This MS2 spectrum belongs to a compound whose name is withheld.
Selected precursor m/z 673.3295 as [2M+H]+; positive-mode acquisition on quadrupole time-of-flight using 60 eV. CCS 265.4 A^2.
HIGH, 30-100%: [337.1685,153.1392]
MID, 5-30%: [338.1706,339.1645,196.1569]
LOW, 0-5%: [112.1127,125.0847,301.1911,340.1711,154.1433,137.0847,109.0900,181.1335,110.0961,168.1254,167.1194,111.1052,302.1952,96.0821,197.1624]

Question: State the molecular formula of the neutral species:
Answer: C18H25ClN2O2
Question: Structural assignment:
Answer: c1ccc(Cl)c(OCC(=O)N2CCC3(CCN(C)CC3)C2)c1C
